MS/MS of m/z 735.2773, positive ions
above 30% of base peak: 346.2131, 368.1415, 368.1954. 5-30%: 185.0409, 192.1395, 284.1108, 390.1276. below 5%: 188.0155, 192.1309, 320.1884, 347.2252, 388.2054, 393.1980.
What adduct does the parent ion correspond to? [2M+H]+. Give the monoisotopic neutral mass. 367.1344. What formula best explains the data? C17H19F2N3O4. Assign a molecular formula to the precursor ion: C34H39F4N6O8+. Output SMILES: CCOc1ccc(F)c(C(=O)N2CC(OC)CC2c2nnc(C)o2)c1F. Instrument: Bruker timsTOF Pro 2. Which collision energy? 20/40/60 eV combined. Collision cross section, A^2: 255.9.
